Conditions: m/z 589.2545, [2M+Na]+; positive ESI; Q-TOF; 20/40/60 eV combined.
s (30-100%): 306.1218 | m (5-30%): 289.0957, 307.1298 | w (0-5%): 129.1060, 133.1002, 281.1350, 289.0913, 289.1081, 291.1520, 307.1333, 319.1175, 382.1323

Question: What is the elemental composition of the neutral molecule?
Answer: C16H17N3O2
Question: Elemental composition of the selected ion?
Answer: C32H34N6NaO4+
Question: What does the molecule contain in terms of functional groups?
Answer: amide, benzene ring
Question: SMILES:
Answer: NC(=O)c1cc(C(=O)NC2CCCc3ccccc32)c[nH]1
